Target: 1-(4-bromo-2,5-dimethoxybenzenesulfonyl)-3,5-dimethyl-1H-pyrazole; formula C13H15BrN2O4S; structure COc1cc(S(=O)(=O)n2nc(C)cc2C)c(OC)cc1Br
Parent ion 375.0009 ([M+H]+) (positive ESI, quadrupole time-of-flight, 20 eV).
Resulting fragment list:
108.057 21% | 136.053 21% | 184.960 8% | 186.976 24% | 212.967 2% | 214.971 100% |
230.966 29% | 278.933 65% | 375.002 49%
Collision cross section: 171.8
